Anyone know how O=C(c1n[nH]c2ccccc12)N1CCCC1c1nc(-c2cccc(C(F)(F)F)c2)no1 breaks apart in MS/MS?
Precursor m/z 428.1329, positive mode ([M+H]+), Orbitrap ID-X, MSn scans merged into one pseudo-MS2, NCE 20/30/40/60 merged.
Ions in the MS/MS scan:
63.0228,221
70.0649,517
90.0337,564
117.0445,157
145.0395,1000
163.0501,650
214.0975,991
428.1327,231
